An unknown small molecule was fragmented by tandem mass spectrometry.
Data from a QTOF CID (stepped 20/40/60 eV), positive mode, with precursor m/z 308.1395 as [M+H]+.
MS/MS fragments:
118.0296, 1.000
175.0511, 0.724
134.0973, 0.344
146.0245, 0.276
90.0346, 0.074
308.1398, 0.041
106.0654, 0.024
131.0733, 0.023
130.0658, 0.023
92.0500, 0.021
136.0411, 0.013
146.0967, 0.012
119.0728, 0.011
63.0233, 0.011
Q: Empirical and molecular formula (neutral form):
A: C18H17N3O2
Q: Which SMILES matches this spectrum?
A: c1(C(=O)N2CC(C)(C)C2c2cccnc2)nccc2occc12
Q: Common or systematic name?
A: 3-(1-{furo[3,2-c]pyridine-4-carbonyl}-3,3-dimethylazetidin-2-yl)pyridine
